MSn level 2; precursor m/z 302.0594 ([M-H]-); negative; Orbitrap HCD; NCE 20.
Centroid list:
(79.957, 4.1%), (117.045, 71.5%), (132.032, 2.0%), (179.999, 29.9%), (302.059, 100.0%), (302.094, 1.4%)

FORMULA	C14H13N3O3S
SMILES	COc1ccccc1NS(=O)(=O)c1c[nH]c2ncccc12
